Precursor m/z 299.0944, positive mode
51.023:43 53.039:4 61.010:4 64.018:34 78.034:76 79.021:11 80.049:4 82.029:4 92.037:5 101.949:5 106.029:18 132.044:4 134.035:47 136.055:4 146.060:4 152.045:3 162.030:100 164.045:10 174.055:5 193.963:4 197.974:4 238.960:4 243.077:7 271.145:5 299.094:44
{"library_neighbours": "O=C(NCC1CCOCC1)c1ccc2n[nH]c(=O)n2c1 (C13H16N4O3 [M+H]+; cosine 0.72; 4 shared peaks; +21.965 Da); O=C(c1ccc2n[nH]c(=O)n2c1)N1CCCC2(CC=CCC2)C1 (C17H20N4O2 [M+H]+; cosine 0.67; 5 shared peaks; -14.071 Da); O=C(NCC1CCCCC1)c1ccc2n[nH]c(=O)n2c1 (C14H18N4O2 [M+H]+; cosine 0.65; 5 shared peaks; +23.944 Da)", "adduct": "[M+H]+", "neutral_mass": "298.0866", "formula": "C15H11FN4O2", "smiles": "O=C(c1ccc2n[nH]c(=O)n2c1)N1CCc2cc(F)ccc21", "instrument": "Orbitrap ID-X, MSn scans merged into one pseudo-MS2", "collision_energy": "merged NCE 20/30/40/60"}
